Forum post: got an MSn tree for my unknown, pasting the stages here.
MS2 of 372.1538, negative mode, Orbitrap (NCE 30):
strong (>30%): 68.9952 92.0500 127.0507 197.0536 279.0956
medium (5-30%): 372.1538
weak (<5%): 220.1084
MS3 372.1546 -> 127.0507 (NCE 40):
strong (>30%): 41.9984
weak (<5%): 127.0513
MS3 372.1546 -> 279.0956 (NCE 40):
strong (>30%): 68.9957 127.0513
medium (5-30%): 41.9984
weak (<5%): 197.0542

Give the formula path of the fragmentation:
C17H21F3N3O3- -(C12H14F3NO)-> C5H7N2O2-
Adduct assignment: [M-H]-. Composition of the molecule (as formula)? C17H22F3N3O3. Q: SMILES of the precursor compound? CC(C)(NC(=O)C(F)(F)F)C(=O)N1CCC(O)(Cc2ccccn2)CC1.
